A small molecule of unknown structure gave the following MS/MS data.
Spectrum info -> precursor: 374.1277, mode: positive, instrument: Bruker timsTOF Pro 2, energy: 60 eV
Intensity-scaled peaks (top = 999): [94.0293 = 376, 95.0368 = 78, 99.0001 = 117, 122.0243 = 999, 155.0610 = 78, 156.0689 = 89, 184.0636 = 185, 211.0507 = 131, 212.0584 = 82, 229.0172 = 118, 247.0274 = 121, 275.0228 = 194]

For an [M+H]+ ion, the uncharged species has mass 374.1277 - 1.0073 = 373.1204 Da.
formula_candidates=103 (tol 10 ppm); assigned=C19H20ClN3O3; error=+3.0 ppm; rdbe=11
Interpreting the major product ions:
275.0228 C13H8ClN2O3+, loss of C6H13N
247.0274 C12H8ClN2O2+, loss of C7H13NO
229.0172 C12H6ClN2O+, loss of C7H15NO2
211.0507 C12H7N2O2+, loss of C7H14ClNO
122.0243 C6H4NO2+, loss of C13H17ClN2O
94.0293 C5H4NO+, loss of C14H17ClN2O2
Identified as O=C(Nc1ccc(Cl)c(C(=O)NC2CCCCC2)c1)c1cc[nH]c(=O)c1 (molecular formula C19H20ClN3O3).
